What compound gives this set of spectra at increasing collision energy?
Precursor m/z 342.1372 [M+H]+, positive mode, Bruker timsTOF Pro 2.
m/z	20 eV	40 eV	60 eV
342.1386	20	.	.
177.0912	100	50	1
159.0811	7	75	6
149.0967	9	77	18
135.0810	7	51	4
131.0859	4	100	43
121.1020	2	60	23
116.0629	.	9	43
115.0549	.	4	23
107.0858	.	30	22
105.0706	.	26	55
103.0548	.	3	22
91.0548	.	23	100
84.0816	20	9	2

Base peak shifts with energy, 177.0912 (C11H13O2+) first, then 91.0548 (C7H7+) at the top of the ramp.
Fragments: 177.0912 C11H13O2+; 159.0811 C11H11O+; 149.0967 C10H13O+; 135.0810 C9H11O+; 131.0859 C10H11+; 121.1020 C9H13+; 116.0629 C9H8+; 115.0549 C9H7+
Formula: C16H23NO5S
Smiles: Cc1cc(C)c(S(=O)(=O)N(C)C2CCOC2)c(C)c1CC(=O)O
